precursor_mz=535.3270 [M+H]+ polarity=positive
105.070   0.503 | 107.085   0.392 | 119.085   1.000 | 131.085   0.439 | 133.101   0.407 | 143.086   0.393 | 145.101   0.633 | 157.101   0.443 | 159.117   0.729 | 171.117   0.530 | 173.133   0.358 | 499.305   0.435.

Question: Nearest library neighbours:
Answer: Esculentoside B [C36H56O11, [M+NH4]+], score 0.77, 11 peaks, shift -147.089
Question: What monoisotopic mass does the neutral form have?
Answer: 534.3193
Question: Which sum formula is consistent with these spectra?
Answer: C30H46O8
Question: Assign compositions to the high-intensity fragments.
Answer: 159.117 C12H15+; 145.101 C11H13+; 119.085 C9H11+
Question: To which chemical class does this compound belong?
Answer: Prenol lipids / Sesterterpenoids
Question: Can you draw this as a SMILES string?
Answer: CC1(CO)CC(O)C2(C(=O)O)CCC34CC3(C=CC3C5(C)C(O)C(O)C(O)C(C)(CO)C5CCC34C)C2C1
Question: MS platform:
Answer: Orbitrap ID-X
Question: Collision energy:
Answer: NCE 20/30/60 merged
